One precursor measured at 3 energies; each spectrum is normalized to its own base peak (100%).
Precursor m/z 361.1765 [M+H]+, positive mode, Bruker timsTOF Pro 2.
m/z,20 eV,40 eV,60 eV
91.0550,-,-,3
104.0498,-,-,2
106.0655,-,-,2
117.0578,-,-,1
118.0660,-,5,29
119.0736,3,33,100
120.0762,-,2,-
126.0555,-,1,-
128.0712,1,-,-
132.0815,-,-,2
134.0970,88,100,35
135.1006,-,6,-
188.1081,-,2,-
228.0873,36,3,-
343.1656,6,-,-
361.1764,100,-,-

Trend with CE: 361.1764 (C19H25N2O5+) dominant early, 119.0736 (C8H9N+) dominant late.
Question: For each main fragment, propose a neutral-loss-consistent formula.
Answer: 228.0873 C10H14NO5+; 134.0970 C9H12N+; 119.0736 C8H9N+; 118.0660 C8H8N+
Question: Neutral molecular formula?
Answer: C19H24N2O5
Question: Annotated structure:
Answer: CCc1ccccc1N1CC(C(=O)N2CCOC(CC(=O)O)C2)CC1=O
Question: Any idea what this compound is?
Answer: 2-{4-[1-(2-ethylphenyl)-5-oxopyrrolidine-3-carbonyl]morpholin-2-yl}acetic acid
